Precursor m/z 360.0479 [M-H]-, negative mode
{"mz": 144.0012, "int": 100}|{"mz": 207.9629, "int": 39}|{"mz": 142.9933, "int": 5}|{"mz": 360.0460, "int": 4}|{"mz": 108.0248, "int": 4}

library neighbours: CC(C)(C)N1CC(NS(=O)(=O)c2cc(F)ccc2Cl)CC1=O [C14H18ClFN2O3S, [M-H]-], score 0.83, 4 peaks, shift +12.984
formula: C15H17ClFNO4S
rdbe: 7
class: Benzene and substituted derivatives / Sulfanilides
smiles: CCOC(=O)C1=CCCCC1S(=O)(=O)Nc1ccc(F)cc1Cl
instrument: Orbitrap ID-X
collision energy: stepped or merged NCE 15/20/60
